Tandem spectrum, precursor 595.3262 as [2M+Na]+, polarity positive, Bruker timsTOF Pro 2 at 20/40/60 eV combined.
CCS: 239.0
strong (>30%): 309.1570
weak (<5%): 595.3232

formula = C17H22N2O2
precursor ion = C34H44N4NaO4+
fragments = 309.1570 C17H22N2NaO2+
